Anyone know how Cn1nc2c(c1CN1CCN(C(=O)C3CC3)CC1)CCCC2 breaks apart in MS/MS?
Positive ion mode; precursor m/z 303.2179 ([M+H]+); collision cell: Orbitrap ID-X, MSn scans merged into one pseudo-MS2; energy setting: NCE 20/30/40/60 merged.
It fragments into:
<149.107, 1000> <121.076, 407> <303.218, 153> <53.039, 90>
<81.070, 42> <67.054, 40> <42.034, 33> <79.054, 31>
